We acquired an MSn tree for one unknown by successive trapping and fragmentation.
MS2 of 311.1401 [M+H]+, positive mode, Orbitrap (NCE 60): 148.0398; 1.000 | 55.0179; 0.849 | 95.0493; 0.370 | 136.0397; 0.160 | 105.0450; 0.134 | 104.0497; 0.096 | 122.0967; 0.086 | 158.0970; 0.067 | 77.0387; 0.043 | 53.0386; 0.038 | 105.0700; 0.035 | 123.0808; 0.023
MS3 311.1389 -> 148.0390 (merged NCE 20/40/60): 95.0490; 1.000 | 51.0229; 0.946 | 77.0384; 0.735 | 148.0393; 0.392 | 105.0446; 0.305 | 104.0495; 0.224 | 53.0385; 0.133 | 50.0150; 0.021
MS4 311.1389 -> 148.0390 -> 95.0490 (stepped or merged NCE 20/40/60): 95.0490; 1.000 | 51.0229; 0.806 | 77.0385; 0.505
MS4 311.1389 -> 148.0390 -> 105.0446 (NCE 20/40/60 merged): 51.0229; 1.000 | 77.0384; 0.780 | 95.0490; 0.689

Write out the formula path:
C18H19N2O3+ -(C10H13NO)-> C8H6NO2+
formula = C18H18N2O3
smiles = Cc1cc(C)cc(NC(=O)CCn2c(=O)oc3ccccc32)c1
